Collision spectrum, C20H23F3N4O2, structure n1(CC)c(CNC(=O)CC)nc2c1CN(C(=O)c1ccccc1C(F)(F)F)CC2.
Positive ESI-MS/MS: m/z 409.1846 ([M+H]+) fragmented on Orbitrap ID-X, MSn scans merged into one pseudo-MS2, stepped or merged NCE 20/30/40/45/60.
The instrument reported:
m/e           height [%]    Ion
=========================================
75.023        17            C6H3+
95.029        7
113.040       12
123.035       13
125.020       8             C7H3F2+
145.026       100           C7H4F3+
173.021       31            C8H4F3O+
281.096       50
296.119       36            C17H15FN3O+
316.126       26            C17H16F2N3O+
336.132       8             C17H17F3N3O+
409.185       9             C20H24F3N4O2+
